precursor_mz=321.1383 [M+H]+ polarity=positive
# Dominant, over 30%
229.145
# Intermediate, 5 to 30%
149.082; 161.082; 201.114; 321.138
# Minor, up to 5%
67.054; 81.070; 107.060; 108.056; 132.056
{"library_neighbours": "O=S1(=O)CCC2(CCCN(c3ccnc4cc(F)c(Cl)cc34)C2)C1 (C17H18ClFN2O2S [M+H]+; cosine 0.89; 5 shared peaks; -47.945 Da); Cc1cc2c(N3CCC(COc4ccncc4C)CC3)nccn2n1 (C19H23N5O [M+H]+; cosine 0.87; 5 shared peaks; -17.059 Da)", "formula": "C15H20N4O2S", "smiles": "Cc1nc(N2CCCC3(CCS(=O)(=O)C3)C2)c2cc[nH]c2n1", "instrument": "Orbitrap ID-X", "collision_energy": "NCE 60%"}
